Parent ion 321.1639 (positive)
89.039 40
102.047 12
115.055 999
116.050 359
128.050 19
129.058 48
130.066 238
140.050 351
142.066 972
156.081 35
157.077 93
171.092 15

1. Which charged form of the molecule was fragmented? [M+H]+
2. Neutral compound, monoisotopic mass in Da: 320.1558
3. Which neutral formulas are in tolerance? C25H20 (+0.4 ppm), C17H24N2O2S (+2.4 ppm), C22H21FO (-3.2 ppm), C11H24ClF3N4O (-7.7 ppm); 35 CHNOPSFCl formulas within 10 ppm
4. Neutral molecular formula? C17H24N2O2S
5. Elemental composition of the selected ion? C17H25N2O2S+
6. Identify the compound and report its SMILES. CC(C)(C)N(CCS(C)(=O)=O)Cc1ccc2ccccc2n1
7. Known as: tert-butyl(2-methanesulfonylethyl)[(quinolin-2-yl)methyl]amine
8. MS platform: Bruker timsTOF Pro 2
9. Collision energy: 60 eV
10. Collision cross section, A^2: 169.9
